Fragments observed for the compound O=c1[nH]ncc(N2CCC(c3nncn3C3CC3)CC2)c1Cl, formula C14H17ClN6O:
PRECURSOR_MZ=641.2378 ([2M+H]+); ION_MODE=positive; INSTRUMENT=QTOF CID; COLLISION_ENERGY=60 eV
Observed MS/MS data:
(321.122 94) | (285.146 79) | (212.058 6) | (176.083 100)
Collision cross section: 231.5
